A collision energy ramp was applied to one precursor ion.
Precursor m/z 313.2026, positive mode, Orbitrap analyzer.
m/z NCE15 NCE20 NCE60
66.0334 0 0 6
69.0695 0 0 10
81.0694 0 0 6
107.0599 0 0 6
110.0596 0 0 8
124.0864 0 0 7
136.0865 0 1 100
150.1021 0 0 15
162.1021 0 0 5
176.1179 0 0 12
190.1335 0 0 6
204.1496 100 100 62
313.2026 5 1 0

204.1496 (C12H18N3+) dominates at low energy and 136.0865 (C7H10N3+) at high energy.
1. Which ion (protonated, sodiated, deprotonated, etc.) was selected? [M+H]+
2. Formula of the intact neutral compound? C18H24N4O
3. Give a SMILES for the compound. Cc1cc(OCC2CCN(c3ncnc(C)c3C)CC2)ccn1
